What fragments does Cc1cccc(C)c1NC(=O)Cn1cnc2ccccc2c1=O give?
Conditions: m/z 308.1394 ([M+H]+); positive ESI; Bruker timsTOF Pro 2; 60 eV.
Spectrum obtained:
ABUNDANT (>30%): 147.0561 [C8H7N2O+], 105.0701 [C8H9+], 91.0543 [C7H7+], 134.0970 [C9H12N+], 118.0657 [C8H8N+]
LESS ABUNDANT (5-30%): 119.0733 [C8H9N+], 77.0387 [C6H5+], 130.0291 [C8H4NO+], 79.0543, 102.0341 [C7H4N+], 92.0496, 120.0446, 120.0804 [C8H10N+], 129.0448 [C8H5N2+], 104.0499 [C7H6N+], 103.0542 [C8H7+], 107.0858 [C8H11+], 115.0546, 132.0446 [C8H6NO+]
LOW ABUNDANCE (<5%): 117.0698
